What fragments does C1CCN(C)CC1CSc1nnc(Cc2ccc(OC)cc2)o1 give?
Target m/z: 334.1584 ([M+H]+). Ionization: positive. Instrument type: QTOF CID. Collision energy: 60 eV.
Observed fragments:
70.0666 (I=117) "C4H8N+"
82.0657 (I=239) "C5H8N+"
84.0819 (I=362) "C5H10N+"
94.0665 (I=81) "C6H8N+"
96.0816 (I=178) "C6H10N+"
97.0891 (I=401) "C6H11N+"
98.0968 (I=279) "C6H12N+"
110.0972 (I=479) "C7H12N+"
112.1127 (I=999) "C7H14N+"
121.0656 (I=105) "C8H9O+"
144.0849 (I=878) "C7H14NS+"
Collision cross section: 173.7
